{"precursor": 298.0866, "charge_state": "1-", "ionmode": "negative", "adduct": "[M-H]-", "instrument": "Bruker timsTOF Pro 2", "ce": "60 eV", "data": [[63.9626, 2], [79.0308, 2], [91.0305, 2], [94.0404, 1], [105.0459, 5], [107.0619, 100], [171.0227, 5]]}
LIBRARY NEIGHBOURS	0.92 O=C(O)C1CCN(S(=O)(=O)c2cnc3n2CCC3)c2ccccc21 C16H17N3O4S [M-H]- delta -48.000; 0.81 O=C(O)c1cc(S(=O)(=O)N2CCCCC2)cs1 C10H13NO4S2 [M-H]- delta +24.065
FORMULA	C12H17N3O4S
SMILES	O=C(O)C1CCCCN1S(=O)(=O)c1cnc2n1CCC2
